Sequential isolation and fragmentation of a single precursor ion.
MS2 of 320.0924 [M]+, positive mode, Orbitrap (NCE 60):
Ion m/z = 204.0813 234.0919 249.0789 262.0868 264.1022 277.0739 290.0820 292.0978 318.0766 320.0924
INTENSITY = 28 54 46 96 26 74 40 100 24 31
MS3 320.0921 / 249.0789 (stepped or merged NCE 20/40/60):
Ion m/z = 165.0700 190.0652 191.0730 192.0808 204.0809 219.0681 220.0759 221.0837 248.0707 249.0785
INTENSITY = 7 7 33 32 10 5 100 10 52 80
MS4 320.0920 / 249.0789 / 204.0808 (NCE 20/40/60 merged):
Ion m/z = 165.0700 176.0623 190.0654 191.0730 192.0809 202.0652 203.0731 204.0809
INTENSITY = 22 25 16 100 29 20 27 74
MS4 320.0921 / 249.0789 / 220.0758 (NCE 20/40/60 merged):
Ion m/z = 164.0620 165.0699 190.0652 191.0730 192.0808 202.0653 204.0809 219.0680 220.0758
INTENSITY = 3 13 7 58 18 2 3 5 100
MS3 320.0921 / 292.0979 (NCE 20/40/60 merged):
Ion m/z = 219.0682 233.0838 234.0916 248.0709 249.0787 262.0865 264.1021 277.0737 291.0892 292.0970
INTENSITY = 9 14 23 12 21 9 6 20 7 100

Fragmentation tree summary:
C19H14NO4+, minus C3H3O2 gives C16H11NO2+, minus CHO2 gives C15H10N+
C19H14NO4+, minus C3H3O2 gives C16H11NO2+, minus CHO gives C15H10NO+
C19H14NO4+, minus CO gives C18H14NO3+
FORMULA: C19H14NO4+
SMILES: C1C[n+]2cc3c4c(ccc3cc2-c2cc3c(cc21)OCO3)OCO4
NAME: Coptisine
